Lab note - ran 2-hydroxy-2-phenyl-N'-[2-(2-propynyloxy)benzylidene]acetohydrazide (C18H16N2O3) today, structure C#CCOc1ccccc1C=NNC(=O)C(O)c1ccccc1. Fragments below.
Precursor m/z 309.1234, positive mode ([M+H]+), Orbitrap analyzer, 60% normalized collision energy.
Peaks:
91.0539 : 48 | 95.0489 : 40 | 103.0540 : 70 | 104.0492 : 90 | 105.0570 : 39 | 130.0650 : 38 | 131.0490 : 100 | 132.0443 : 42.
